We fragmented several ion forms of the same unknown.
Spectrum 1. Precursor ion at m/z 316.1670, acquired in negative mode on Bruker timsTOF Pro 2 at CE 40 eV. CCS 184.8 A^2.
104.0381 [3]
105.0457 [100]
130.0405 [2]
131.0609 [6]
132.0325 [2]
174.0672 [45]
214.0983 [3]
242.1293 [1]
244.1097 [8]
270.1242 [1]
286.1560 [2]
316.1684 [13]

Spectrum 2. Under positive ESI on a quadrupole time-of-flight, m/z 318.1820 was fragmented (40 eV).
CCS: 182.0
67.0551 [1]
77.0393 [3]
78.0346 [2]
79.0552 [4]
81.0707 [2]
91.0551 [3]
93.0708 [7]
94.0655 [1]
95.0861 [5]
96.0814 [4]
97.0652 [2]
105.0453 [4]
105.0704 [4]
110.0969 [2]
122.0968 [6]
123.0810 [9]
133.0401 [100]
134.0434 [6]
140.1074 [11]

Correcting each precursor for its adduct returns 317.1743 from 316.1670 as [M-H]-; 317.1747 from 318.1820 as [M+H]+.
Predicted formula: C17H23N3O3. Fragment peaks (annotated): from the [M+H]+ precursor, 140.1074 C8H14NO+; 133.0401 C7H5N2O+; 123.0810 C8H11O+; 122.0968 C8H12N+; 93.0708 C7H9+. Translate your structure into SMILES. CCOC1CC(NC(=O)c2cc(C#N)[nH]c2C)C12CCOCC2.
